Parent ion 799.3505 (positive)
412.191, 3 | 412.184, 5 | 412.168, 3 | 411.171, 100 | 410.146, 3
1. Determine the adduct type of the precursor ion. [2M+Na]+
2. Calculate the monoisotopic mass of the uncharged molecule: 388.1821
3. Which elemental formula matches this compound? C21H28N2O3S
4. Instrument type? Bruker timsTOF Pro 2
5. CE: 20 eV
6. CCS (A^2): 285.9
